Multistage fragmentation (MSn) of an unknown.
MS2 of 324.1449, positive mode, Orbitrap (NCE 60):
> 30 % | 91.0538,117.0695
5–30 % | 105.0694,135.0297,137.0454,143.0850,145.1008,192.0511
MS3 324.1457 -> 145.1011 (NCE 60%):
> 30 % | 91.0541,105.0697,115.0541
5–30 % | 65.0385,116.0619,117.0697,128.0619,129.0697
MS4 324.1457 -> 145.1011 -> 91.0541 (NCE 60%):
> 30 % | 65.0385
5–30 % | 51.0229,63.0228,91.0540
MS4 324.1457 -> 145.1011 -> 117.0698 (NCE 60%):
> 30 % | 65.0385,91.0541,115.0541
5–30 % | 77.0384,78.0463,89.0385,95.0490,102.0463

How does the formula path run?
C17H18N5O2+ -(C6H5N5O2)-> C11H13+ -(C4H6)-> C7H7+
C17H18N5O2+ -(C6H5N5O2)-> C11H13+ -(C2H4)-> C9H9+
1. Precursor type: [M+H]+
2. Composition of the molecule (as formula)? C17H17N5O2
3. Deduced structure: O=C(c1cc(=O)n2[nH]cnc2n1)N1CCC(Cc2ccccc2)C1
